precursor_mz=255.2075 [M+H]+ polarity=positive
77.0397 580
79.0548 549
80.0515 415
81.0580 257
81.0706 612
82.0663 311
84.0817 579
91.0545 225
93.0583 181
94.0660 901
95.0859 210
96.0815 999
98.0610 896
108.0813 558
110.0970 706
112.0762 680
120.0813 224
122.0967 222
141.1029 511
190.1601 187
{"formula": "C14H26N2O2", "fragments": "98.0610 C5H8NO+; 96.0815 C6H10N+; 94.0660 C6H8N+", "smiles": "NC(=O)C1CCN(CC(O)CC2CCCC2)CC1", "instrument": "Bruker timsTOF Pro 2", "collision_energy": "60 eV", "ccs": "165.1"}
